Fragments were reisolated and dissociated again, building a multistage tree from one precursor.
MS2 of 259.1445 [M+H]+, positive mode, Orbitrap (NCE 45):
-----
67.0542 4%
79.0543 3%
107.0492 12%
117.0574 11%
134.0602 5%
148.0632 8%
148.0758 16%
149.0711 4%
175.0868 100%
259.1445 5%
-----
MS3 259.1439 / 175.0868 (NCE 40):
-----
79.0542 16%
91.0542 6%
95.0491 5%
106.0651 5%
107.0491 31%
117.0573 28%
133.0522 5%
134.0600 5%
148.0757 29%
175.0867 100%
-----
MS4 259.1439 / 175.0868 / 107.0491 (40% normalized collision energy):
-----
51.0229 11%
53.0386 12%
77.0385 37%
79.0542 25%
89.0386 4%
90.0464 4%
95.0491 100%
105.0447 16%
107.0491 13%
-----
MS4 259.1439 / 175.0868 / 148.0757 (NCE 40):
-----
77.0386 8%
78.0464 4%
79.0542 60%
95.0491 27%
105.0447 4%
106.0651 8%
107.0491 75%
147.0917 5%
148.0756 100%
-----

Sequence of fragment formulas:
C15H19N2O2+, minus C5H8O gives C10H11N2O+, minus C3H4N2 gives C7H7O+
C15H19N2O2+, minus C5H8O gives C10H11N2O+, minus CHN gives C9H10NO+
Formula: C15H18N2O2
Smiles: Cc1cccc2nc(N3CCOCC4(CC4)C3)oc12
Name: 8-(7-methyl-1,3-benzoxazol-2-yl)-5-oxa-8-azaspiro[2.6]nonane
